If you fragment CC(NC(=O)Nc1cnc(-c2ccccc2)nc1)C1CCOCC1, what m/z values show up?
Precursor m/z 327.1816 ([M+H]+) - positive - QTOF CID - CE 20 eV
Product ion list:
113.0963:58 130.1233:61 172.0874:184 198.0671:671 215.0933:49 224.1396:65 327.1821:999
